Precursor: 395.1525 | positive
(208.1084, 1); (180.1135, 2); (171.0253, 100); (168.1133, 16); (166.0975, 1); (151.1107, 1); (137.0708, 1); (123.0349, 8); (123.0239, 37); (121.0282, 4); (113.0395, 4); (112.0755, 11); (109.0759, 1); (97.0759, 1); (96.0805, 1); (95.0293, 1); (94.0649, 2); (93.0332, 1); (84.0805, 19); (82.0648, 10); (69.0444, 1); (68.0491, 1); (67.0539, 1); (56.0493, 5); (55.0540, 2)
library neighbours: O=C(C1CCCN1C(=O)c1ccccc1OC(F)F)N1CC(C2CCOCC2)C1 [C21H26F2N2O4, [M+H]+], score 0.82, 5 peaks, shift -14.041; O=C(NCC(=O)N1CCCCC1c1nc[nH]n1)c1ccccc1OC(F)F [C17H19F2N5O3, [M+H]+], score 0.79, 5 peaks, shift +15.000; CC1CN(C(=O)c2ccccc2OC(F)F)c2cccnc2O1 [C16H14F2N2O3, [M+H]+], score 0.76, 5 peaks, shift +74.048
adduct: [M+H]+
neutral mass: 394.1453
formula: C18H20F2N4O4
precursor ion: C18H21F2N4O4+
fragments: 171.0253 C8H5F2O2+; 168.1133 C8H14N3O+; 123.0239 C7H4FO+; 121.0282 C7H5O2+; 112.0755 C6H10NO+; 84.0805 C5H10N+; 82.0648 C5H8N+; 56.0493 C3H6N+
smiles: Cc1noc(C2CCN(C(=O)CNC(=O)c3ccccc3OC(F)F)CC2)n1
instrument: Orbitrap ID-X
collision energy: 60% (normalized)
